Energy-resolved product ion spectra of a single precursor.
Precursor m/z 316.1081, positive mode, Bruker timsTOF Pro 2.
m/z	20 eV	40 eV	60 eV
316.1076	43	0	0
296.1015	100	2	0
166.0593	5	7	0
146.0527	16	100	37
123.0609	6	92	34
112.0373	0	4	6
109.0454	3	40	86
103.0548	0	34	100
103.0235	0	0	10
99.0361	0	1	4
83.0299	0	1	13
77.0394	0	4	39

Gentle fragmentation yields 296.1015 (C14H13F3N3O+) as the main ion, while stronger fragmentation makes 103.0548 (C8H7+) the main ion.
{"adduct": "[M+H]+", "fragments": "296.1015 C14H13F3N3O+; 146.0527 C5H6F2N3+; 123.0609 C8H8F+; 109.0454 C7H6F+; 103.0548 C8H7+", "formula": "C14H13F4N3O", "smiles": "c1(F)ccccc1CCC(=O)Nc1cnn(C)c1C(F)(F)F"}
